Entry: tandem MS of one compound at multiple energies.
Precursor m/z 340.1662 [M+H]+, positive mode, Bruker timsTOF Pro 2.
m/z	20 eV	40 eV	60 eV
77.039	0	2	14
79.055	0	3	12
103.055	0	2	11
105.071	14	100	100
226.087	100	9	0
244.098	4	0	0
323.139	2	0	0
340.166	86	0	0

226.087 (C14H12NO2+) dominates at low energy and 105.071 (C8H9+) at high energy.
FRAGMENTS	226.087 C14H12NO2+; 105.071 C8H9+; 103.055 C8H7+; 79.055 C6H7+; 77.039 C6H5+
FORMULA	C19H21N3O3
SMILES	Cc1cccc(Cn2cccc(C(=O)N3CCC(C(N)=O)C3)c2=O)c1
